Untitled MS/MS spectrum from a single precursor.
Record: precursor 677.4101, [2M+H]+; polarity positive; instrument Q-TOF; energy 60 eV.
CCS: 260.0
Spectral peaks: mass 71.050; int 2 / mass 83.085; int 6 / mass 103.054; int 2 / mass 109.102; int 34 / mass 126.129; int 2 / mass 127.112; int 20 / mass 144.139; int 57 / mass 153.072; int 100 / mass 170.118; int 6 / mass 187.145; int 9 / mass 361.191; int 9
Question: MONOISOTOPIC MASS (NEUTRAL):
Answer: 338.2006
Question: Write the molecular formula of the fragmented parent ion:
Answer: C36H55F2N4O6+
Question: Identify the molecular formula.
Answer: C18H27FN2O3
Question: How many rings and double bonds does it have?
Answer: 6
Question: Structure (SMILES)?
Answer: COc1cccc(F)c1C(C)NC(=O)NCC1CCOC1C(C)C
